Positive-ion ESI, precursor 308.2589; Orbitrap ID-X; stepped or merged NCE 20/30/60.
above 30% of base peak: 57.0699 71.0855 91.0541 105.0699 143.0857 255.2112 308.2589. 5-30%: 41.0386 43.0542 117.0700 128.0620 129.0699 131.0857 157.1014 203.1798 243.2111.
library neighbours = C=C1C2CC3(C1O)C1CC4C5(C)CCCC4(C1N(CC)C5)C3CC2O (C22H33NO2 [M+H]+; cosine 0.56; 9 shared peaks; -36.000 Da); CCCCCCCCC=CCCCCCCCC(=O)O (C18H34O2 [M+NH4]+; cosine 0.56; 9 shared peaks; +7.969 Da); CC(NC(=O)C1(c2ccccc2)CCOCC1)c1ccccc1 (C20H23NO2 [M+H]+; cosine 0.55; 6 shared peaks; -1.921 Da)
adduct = [M+H]+
formula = C19H33NO2
class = Amines
smiles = CCCCCCCCc1ccc(CCC(N)(CO)CO)cc1
name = Fingolimod
